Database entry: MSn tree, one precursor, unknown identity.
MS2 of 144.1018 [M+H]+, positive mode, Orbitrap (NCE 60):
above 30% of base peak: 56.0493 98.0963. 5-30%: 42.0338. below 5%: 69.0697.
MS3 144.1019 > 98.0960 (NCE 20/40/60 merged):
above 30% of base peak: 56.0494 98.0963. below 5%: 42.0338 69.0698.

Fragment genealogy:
C7H14NO2+ -(CH2O2)-> C6H12N+
From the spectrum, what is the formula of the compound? C7H13NO2. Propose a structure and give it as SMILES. CC1CCNC(C(=O)O)C1.
